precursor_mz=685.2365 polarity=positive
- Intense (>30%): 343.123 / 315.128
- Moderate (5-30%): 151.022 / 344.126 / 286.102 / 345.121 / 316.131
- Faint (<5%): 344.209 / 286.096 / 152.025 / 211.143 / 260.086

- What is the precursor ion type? [2M+H]+
- Which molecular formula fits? C17H18N4O2S
- What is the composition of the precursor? C34H37N8O4S2+
- Major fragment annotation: 315.128 C16H19N4OS+, 286.102 C15H16N3OS+, 151.022 C8H7OS+
- Annotation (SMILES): N(C(=O)c1ccccc1SC)c1ccc(N2CCNC(=O)C2)nc1
- Instrument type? Bruker timsTOF Pro 2
- Collision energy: 20/40/60 eV combined
- Collision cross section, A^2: 256.4
